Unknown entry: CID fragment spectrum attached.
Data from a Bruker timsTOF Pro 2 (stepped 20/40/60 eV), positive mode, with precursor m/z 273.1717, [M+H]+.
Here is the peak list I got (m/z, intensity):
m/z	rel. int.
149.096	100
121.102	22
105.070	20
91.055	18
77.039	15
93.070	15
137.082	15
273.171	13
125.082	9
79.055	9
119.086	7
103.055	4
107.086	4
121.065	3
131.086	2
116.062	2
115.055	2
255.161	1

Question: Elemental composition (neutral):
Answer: C15H20N4O
Question: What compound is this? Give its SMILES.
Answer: Cc1cc(CO)cc(C)c1CNc1nnc(C)c(C)n1
